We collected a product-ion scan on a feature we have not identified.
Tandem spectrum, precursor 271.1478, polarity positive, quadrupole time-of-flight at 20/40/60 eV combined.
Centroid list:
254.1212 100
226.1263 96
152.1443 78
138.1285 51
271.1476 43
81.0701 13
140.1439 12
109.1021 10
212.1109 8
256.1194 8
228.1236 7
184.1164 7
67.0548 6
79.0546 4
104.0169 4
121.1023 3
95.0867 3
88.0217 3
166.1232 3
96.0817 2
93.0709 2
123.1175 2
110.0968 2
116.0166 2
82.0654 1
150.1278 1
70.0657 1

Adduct [M+H]+ -> M = 271.1478 - 1.0073 = 270.1405 Da
A 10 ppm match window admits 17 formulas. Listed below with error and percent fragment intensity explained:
C13H22N2O2S +1.2 ppm, 96%
C8H17F3N6O -4.0 ppm, 59%
C10H20F2N2O4 +5.2 ppm, 54%
C13H19FN2O3 +9.5 ppm, 93%
m/z 184.1164 cannot arise from C13H19FN2O3, but from C13H22N2O2S it is readily C10H18NS+.
C13H22N2O2S is favoured by the fragmentation data (+1.2 ppm; RDBE 4).
Formulas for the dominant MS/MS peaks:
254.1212 C13H20NO2S+, loss of ammonia (H3N)
226.1263 C12H20NOS+, loss of formamide (or NH3 + CO) (CH3NO)
152.1443 C10H18N+, loss of C3H5NO2S
140.1439 C9H18N+, loss of C4H5NO2S
138.1285 C9H16N+, loss of C4H7NO2S
109.1021 C8H13+, loss of C5H10N2O2S
81.0701 C6H9+, loss of C7H14N2O2S
Fragments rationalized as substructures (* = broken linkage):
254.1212 *C(=O)CSCC(=O)N1CCC2CCCCC2C1
226.1263 *CSCC(=O)N1CCC2CCCCC2C1
140.1439 *N1CCC2CCCCC2C1
138.1285 *N1CCC2CCCCC2C1
Compound: NC(=O)CSCC(=O)N1CCC2CCCCC2C1; Formula: C13H22N2O2S
